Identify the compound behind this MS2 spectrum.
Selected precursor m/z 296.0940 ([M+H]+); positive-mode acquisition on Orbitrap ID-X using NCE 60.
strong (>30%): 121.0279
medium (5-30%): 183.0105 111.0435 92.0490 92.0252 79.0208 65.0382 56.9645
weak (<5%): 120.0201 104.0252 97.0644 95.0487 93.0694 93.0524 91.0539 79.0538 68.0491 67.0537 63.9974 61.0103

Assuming [M+H]+, subtracting the adduct gives 296.0940 - 1.0073 = 295.0867 Da for the neutral.
Entry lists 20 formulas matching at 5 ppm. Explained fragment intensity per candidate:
C8H18N5O3PS -0.2 ppm, 95%
C14H17NO4S -3.7 ppm, 95%
C12H16F3NO2S +4.5 ppm, 88%
Equal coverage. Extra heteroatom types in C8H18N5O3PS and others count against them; C14H17NO4S stands (-3.7 ppm, RDBE 7).
Annotated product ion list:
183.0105 C8H7O3S+, loss of C6H11NO
121.0279 C7H5O2+, loss of C7H13NO2S
111.0435 C6H7O2+, loss of C8H11NO2S
92.0490 C6H6N+, loss of C8H12O4S
92.0252 C6H4O+, loss of C8H14NO3S
68.0491 C4H6N+, loss of C10H12O4S
65.0382 C5H5+, loss of C9H13NO4S
Proposed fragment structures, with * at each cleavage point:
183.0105 *C(=O)c1ccc(S(C)(=O)=O)cc1
The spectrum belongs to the C14H17NO4S compound CS(=O)(=O)c1ccc(C(=O)N2CCOCC23CC3)cc1.
